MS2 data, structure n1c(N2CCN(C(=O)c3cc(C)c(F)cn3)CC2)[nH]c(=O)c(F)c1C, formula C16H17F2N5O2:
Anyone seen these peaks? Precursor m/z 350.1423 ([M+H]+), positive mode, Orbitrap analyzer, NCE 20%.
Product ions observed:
* (156.045 0.040)
* (181.077 0.264) [C9H10FN2O+]
* (350.142 1.000) [C16H18F2N5O2+]
